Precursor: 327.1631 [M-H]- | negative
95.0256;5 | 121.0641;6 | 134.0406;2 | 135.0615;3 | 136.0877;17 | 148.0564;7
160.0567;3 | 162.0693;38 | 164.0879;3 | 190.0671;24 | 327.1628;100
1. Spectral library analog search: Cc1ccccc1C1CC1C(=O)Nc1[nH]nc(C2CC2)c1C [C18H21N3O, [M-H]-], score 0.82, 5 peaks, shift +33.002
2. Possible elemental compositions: C18H21FN4O (+1.3 ppm), C15H22F2N4O2 (-2.2 ppm), C16H26FN2O2P (-3.7 ppm), C13H27F2N2O3P (-7.2 ppm), C15H25FN4OS (-8.9 ppm); 40 CHNOPSFCl formulas within 10 ppm
3. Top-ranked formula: C18H21FN4O
4. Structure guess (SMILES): Cc1cc(F)cc2c1CN(C(=O)Nc1cn(C)nc1C1CC1)CC2
5. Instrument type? Bruker timsTOF Pro 2
6. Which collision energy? 20/40/60 eV combined
7. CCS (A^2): 184.4
